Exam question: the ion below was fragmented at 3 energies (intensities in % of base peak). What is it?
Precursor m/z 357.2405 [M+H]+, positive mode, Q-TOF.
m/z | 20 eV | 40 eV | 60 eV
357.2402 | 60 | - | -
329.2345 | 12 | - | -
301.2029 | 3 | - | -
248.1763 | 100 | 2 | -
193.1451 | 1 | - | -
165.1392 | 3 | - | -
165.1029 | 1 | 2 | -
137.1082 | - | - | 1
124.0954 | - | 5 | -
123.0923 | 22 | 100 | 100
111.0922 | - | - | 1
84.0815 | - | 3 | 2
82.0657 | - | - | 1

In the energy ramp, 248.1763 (C14H22N3O+) starts as the base peak and 123.0923 (C7H11N2+) ends as it.
Q: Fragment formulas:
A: 248.1763 C14H22N3O+, 123.0923 C7H11N2+
Q: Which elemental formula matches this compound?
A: C19H28N6O
Q: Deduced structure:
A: Cc1nn(C)c(C)c1CCC(=O)N1CCCC1Cn1cc(C2CC2)nn1
